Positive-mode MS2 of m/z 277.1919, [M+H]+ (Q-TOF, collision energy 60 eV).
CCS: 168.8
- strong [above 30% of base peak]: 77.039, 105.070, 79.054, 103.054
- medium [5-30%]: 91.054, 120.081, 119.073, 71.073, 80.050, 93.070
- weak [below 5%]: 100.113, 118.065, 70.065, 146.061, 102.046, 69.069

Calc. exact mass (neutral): 276.1838
Calculated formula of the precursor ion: C16H25N2O2+
Dominant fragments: 120.081 C8H10N+, 119.073 C8H9N+, 105.070 C8H9+, 103.054 C8H7+, 91.054 C7H7+, 79.054 C6H7+, 77.039 C6H5+, 71.073 C4H9N+
State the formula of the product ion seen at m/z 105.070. C8H9+
Going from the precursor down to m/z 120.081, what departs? C8H15NO2
Diagnostic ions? 91.054 = benzyl/tropylium; 77.039 = phenyl
Provide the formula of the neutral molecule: C16H24N2O2
Rings/DBs: 6
Which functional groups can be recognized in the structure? methoxy, urea, benzene ring
Q: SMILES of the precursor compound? COCc1cccc(CNC(=O)N(C)C(C)C2CC2)c1
